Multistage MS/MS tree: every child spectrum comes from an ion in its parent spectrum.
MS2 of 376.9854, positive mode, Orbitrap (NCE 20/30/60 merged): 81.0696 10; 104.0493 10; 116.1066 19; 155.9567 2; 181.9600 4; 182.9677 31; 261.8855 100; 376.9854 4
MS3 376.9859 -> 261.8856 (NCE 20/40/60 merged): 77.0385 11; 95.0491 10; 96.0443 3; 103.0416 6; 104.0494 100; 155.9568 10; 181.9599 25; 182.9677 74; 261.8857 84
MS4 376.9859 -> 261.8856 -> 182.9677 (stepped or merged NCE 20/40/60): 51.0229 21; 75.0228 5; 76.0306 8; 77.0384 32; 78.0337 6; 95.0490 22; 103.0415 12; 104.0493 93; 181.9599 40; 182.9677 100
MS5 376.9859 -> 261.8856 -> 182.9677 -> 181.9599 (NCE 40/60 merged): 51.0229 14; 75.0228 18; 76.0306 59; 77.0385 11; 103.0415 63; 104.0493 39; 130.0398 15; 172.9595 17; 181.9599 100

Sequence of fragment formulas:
C13H19Br2N2O+ -(C6H13NO)-> C7H6Br2N+ -(Br)-> C7H6BrN+ -(H)-> C7H5BrN+
Q: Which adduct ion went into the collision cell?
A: [M+H]+
Q: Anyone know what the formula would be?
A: C13H18Br2N2O
Q: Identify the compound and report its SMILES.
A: Nc1c(Br)cc(Br)cc1CNC1CCC(O)CC1
